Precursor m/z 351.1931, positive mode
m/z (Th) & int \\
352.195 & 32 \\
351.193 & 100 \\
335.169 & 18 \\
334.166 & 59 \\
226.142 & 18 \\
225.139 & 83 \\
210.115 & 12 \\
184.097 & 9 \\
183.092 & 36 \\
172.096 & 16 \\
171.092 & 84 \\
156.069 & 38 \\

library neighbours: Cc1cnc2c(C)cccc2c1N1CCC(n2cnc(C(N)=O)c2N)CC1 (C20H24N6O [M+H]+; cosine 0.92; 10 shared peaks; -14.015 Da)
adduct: [M+H]+
formula: C19H22N6O
groups: amide; benzene ring; pyridine; piperidine; imidazole
smiles: Cc1ccc2nccc(N3CCC(n4cnc(C(N)=O)c4N)CC3)c2c1
name: 5-amino-1-[1-(6-methylquinolin-4-yl)piperidin-4-yl]-1H-imidazole-4-carboxamide
instrument: Bruker timsTOF Pro 2
collision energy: 20/40/60 eV combined
ccs: 183.3
